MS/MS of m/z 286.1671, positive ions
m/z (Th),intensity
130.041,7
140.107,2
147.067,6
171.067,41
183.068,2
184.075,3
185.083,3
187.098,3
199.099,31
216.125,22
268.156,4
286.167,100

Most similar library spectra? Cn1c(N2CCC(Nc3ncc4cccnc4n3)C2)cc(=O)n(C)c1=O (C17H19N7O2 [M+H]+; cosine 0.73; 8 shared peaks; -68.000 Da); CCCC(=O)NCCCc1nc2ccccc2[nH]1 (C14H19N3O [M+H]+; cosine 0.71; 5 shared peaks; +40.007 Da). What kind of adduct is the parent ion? [M+H]+. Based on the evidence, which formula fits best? C15H19N5O. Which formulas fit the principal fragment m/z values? 268.156 C15H18N5+; 216.125 C11H14N5+; 199.099 C11H11N4+; 171.067 C9H7N4+; 147.067 C7H7N4+; 130.041 C7H4N3+. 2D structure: CC(C)C(=O)N1CCC(Nc2ccc3nccnc3n2)C1. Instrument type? Bruker timsTOF Pro 2. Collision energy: stepped 20/40/60 eV. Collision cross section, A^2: 161.7.
